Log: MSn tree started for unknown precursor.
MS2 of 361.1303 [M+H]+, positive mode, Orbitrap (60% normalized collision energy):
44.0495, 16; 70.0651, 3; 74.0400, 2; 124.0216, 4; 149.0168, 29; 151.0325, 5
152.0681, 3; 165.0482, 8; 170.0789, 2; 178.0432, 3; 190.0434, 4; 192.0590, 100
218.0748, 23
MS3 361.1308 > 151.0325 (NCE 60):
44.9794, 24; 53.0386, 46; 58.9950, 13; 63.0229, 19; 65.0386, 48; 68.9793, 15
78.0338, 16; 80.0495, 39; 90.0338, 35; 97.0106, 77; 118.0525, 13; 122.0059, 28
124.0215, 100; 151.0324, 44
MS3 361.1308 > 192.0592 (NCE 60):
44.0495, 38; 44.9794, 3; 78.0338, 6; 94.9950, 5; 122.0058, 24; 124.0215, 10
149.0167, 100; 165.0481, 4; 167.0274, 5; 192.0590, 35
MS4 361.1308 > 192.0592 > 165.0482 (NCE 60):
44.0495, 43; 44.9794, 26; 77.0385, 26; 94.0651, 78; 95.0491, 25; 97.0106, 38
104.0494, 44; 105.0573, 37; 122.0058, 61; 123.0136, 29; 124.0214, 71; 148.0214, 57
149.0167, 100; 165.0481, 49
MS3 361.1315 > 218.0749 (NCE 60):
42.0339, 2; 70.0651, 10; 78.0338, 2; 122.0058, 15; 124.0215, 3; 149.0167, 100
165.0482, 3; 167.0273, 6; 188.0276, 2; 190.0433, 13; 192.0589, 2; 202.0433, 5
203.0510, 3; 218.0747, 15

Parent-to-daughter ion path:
C15H20F3N4OS+ -(C8H13F3N2O)-> C7H7N2S+
C15H20F3N4OS+ -(C6H10F3NO)-> C9H10N3S+ -(CHN)-> C8H9N2S+
C15H20F3N4OS+ -(C4H8F3NO)-> C11H12N3S+
{"formula": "C15H19F3N4OS", "smiles": "Cc1cc2c(N3CCN(CC(C)(O)C(F)(F)F)CC3)ncnc2s1"}
